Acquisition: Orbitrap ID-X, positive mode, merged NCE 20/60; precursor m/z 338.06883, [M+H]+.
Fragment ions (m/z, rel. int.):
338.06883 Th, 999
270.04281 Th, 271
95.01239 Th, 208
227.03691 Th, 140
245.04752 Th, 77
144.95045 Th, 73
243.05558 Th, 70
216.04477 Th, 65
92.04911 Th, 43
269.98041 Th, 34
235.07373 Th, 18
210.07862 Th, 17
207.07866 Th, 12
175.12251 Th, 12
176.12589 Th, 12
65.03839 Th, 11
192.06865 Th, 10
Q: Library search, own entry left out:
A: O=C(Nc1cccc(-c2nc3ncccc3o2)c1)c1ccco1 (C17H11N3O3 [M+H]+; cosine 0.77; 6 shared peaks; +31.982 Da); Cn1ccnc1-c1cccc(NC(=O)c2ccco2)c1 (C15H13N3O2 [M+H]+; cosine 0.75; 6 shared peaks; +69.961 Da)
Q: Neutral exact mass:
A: 337.0618
Q: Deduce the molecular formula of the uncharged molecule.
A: C18H12ClN3O2
Q: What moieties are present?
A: amide, benzene ring, furan, imidazole, aryl chloride
Q: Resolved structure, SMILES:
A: O=C(Nc1ccc(Cl)c(-c2nc3ccccc3[nH]2)c1)c1ccco1
